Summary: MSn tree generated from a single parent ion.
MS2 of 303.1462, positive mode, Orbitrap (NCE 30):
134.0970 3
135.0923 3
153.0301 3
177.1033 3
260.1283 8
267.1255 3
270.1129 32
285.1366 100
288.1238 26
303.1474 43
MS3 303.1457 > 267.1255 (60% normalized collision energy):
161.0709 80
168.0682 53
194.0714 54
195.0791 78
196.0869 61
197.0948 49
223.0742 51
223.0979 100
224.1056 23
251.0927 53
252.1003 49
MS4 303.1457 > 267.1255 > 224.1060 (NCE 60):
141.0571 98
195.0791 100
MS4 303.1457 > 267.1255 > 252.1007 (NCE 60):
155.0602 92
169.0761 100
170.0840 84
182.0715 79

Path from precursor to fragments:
C15H19N4O3+ -(H4O2)-> C15H15N4O+ -(CH3)-> C14H12N4O+
{"adduct": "[M+H]+", "formula": "C15H18N4O3", "smiles": "Cc1c(NC(=O)c2c(C(=O)O)cnn2C)cccc1N(C)C"}
